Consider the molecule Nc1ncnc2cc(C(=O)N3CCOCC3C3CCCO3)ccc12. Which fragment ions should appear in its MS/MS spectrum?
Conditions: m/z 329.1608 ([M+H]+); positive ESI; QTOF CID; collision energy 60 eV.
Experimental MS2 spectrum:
       mass/charge  RelativeIntensity
=====================================
            90.034               0.13
           117.045               1.00
           144.057               0.19
           145.064               0.56
           172.052               0.15
Collision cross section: 181.2
